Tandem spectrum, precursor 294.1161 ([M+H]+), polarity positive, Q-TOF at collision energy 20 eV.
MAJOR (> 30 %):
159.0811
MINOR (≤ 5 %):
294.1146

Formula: C15H19NO3S
Fragments: 159.0811 C11H11O+
Smiles: O=C(c1ccc2c(c1)CCCC2)N1CCS(=O)(=O)CC1
